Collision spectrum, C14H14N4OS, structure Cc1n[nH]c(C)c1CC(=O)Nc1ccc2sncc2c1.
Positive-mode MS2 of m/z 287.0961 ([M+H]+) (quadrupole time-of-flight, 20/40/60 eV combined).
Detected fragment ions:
| m/z | rel. int. |
|---|---|
| 68.050 | 7 |
| 109.076 | 100 |
| 118.053 | 7 |
| 137.071 | 4 |
| 151.033 | 12 |
| 287.097 | 91 |
